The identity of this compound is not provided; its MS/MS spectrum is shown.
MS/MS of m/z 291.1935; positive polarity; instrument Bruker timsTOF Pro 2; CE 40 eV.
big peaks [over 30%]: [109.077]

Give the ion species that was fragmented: [M+H]+
What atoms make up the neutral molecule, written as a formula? C14H22N6O
Detected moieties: methoxy, tertiary amine, pyrrolidine, pyrazole
Inferred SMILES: COC1CN(Cc2cc(C)nn2C)CC1c1cn(C)nn1
